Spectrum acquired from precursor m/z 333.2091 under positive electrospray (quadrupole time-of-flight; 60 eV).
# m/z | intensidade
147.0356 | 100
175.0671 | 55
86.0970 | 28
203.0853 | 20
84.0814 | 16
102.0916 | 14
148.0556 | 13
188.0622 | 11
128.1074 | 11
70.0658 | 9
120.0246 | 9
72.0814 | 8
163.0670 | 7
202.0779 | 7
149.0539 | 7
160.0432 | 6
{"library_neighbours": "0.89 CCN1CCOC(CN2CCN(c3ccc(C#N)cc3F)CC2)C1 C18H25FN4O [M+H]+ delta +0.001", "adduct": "[M+H]+", "candidate_formulas": "C15H26F2N4O2 (-1.7 ppm), C18H25FN4O (+1.8 ppm), C16H30FN2O2P (-3.2 ppm), C21H24N4 (+5.2 ppm), C11H22F2N10 (+6.4 ppm); 22 CHNOPSFCl formulas within 10 ppm", "formula": "C18H25FN4O", "smiles": "CCN1CCOC(CN2CCN(c3ccc(F)cc3C#N)CC2)C1", "name": "2-{4-[(4-ethylmorpholin-2-yl)methyl]piperazin-1-yl}-5-fluorobenzonitrile"}
